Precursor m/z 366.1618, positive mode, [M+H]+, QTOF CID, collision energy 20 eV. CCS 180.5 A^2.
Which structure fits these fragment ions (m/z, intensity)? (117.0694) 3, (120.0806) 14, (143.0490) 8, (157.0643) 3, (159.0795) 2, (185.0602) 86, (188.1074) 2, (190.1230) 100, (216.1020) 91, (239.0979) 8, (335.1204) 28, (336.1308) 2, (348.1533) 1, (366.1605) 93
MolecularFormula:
C21H20FN3O2
What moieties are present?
amide; lactam; nitrile; benzene ring; aryl fluoride
Output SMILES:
c1cc(F)c(CNC(=O)C2CCC(=O)N(C)C2c2ccccc2)cc1C#N
Assigned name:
N-[(5-cyano-2-fluorophenyl)methyl]-1-methyl-6-oxo-2-phenylpiperidine-3-carboxamide
